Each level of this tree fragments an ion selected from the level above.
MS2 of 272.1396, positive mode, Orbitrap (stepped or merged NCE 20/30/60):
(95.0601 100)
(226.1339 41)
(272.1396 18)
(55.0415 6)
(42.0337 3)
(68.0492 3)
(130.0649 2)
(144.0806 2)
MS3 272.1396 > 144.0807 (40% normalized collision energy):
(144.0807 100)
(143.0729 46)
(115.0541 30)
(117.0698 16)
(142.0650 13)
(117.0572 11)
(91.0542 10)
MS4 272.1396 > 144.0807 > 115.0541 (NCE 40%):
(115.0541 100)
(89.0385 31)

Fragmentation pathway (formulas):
C15H18N3O2+ -(C5H8N2O2)-> C10H10N+ -(CH3N)-> C9H7+
{"adduct": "[M+H]+", "formula": "C15H17N3O2", "smiles": "Cn1ccc(CN2CCC(C(=O)O)c3ccccc32)n1", "name": "1-[(1-methyl-1H-pyrazol-3-yl)methyl]-1,2,3,4-tetrahydroquinoline-4-carboxylic acid"}
